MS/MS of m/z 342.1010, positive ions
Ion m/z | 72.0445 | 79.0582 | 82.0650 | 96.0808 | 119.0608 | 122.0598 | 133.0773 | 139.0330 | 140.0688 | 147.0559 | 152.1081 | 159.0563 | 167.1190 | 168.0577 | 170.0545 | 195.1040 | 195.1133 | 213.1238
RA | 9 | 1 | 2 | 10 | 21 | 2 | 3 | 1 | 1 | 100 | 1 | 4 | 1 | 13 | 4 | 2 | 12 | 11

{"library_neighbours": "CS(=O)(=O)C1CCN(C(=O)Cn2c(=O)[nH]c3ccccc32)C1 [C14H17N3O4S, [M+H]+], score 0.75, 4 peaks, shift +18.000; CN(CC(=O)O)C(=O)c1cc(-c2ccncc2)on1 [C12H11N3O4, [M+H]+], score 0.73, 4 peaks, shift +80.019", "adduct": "[M+H]+", "formula": "C18H16ClN3O2", "precursor_ion": "C18H17ClN3O2+", "fragments": "168.0577 C9H11ClN+; 147.0559 C8H7N2O+; 119.0608 C7H7N2+", "smiles": "c12ccc(Cl)cc1CN(C(=O)Cn1c(=O)[nH]c3ccccc31)CC2", "instrument": "Bruker timsTOF Pro 2", "collision_energy": "40 eV", "ccs": "181.6"}
